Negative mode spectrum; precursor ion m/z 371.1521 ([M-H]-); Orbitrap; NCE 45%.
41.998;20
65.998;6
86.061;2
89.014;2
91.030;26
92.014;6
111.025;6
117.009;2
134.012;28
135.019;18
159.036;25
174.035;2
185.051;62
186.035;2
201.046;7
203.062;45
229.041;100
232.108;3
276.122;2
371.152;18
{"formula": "C19H21FN4O3", "smiles": "O=C(Nc1ccc(Oc2ccc(F)cc2)nc1)N1CCN2CCOCC2C1"}
